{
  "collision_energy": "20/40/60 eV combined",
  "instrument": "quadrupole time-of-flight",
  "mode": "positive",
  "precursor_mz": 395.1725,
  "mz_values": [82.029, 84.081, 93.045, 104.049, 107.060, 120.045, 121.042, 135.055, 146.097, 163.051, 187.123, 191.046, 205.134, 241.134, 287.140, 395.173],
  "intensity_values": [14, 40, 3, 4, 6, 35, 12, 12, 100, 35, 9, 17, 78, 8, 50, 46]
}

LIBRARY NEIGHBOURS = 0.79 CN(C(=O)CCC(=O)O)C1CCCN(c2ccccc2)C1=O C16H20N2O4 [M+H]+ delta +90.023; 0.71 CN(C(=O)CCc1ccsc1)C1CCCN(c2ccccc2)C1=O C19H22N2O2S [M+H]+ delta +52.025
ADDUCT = [M+H]+
CANDIDATE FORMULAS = C21H22N4O4 (+2.8 ppm), C13H27ClN8O2S (-3.5 ppm), C10H28ClFN8O3S (-6.4 ppm); 116 CHNOPSFCl formulas within 10 ppm
FORMULA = C21H22N4O4
FRAGMENTS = 205.134 C12H17N2O+, 191.046 C9H7N2O3+, 163.051 C8H7N2O2+, 146.097 C10H12N+, 121.042 C6H5N2O+, 120.045 C7H6NO+, 84.081 C5H10N+, 82.029 C4H4NO+
DIAGNOSTIC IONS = 84.081 = tetrahydropyridinium (piperidine type)
SMILES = CN(C(=O)CCc1nc(-c2ccco2)no1)C1CCCN(c2ccccc2)C1=O
